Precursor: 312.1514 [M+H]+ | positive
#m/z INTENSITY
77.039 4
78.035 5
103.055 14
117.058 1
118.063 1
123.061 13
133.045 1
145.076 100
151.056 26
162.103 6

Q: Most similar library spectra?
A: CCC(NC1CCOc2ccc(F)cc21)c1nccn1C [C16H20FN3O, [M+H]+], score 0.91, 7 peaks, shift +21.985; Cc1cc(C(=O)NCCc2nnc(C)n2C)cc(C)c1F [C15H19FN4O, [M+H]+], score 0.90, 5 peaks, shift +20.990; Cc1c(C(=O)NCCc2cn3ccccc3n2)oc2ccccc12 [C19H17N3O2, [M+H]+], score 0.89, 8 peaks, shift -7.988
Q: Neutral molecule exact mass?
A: 311.1434
Q: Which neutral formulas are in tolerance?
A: C9H21N5O7 (+0.1 ppm), C18H18FN3O (+2.4 ppm), C11H26N3O3PS (+2.8 ppm), C10H22FN5O3S (+4.5 ppm), C13H27ClNO3P (+7.8 ppm); 28 CHNOPSFCl formulas within 10 ppm
Q: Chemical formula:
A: C18H18FN3O
Q: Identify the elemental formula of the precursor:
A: C18H19FN3O+
Q: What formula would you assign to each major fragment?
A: 151.056 C9H8FO+; 145.076 C9H9N2+; 103.055 C8H7+
Q: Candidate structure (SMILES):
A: CC(NC1CCOc2ccc(F)cc21)c1cn2ccccc2n1
Q: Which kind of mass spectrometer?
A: Bruker timsTOF Pro 2
Q: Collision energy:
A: stepped 20/40/60 eV
Q: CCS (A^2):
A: 165.5
